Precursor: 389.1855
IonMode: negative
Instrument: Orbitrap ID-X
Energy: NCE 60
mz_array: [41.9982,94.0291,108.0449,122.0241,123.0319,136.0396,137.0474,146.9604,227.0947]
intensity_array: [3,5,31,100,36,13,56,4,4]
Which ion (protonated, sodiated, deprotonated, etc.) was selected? [M-H]-
Neutral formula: C24H26N2O3
Top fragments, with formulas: 227.0947 C14H13NO2-; 137.0474 C7H7NO2-; 136.0396 C7H6NO2-; 123.0319 C6H5NO2-; 122.0241 C6H4NO2-; 108.0449 C6H6NO-; 94.0291 C5H4NO-
For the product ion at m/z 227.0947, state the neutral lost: C10H12NO
Which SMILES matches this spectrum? Cc1ccc(COc2cn(CC(=O)NCCc3ccccc3)c(C)cc2=O)cc1
